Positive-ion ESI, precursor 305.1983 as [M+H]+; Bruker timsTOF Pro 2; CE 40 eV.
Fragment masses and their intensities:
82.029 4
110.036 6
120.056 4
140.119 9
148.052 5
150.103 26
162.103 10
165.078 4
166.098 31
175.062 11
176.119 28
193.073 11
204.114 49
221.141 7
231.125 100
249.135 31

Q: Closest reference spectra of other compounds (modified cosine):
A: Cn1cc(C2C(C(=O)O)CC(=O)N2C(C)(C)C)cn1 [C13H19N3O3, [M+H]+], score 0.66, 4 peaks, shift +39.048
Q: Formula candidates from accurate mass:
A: C14H29N2O3P (-1.8 ppm), C16H24N4O2 (+3.6 ppm), C13H28N4O2S (-7.5 ppm); 14 CHNOPSFCl formulas within 10 ppm
Q: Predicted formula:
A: C16H24N4O2
Q: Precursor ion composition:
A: C16H25N4O2+
Q: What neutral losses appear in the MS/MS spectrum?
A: C4H8 (butene) to 249.135
Q: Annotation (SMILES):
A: Cc1cnoc1C(=O)Nc1cc(C(C)(C)C)nn1C(C)(C)C
Q: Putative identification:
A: N-(1,3-di-tert-butyl-1H-pyrazol-5-yl)-4-methyl-1,2-oxazole-5-carboxamide
